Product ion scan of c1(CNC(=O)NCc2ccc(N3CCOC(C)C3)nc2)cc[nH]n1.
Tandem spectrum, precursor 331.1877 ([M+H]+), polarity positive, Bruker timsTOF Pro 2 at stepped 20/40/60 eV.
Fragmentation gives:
strong [> 30 %]:
191.1185 [C11H15N2O+]
medium [5–30 %]:
106.0654, 132.0689 [C8H8N2+], 176.0821 [C9H10N3O+], 179.1191 [C10H15N2O+], 234.1247 [C12H16N3O2+]
weak [≤ 5 %]:
120.0812, 133.0760 [C8H9N2+]
